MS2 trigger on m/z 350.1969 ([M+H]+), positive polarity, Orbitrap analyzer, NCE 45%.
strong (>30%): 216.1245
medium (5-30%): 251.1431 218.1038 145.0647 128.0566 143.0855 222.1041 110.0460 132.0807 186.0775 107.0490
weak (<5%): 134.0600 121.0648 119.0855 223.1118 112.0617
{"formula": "C20H23N5O", "fragments": "251.1431 C18H19O+, 218.1038 C10H12N5O+, 216.1245 C11H14N5+", "smiles": "n1c(N)nn2c1NC(c1ccc(CC)cc1)CC2c1ccccc1OC"}
